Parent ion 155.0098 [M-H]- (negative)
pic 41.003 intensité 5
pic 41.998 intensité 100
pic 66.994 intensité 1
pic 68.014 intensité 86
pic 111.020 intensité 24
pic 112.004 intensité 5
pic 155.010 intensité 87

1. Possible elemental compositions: C5H4N2O4 (-0.2 ppm), C3H6F2N2OS (+1.2 ppm), C5H10ClFS (-3.2 ppm)
2. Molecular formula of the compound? C5H4N2O4
3. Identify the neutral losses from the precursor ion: CO2 (carbon dioxide) to 111.020
4. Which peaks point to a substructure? 41.998 = cyanate
5. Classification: Pyrimidines and pyrimidine derivatives
6. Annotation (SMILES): O=C(O)c1c[nH]c(=O)[nH]c1=O
7. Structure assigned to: 2,4-Dihydroxypyrimidine-5-carboxylic acid
8. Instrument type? Orbitrap ID-X, MSn scans merged into one pseudo-MS2
9. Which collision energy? NCE 20/30/40/60 merged
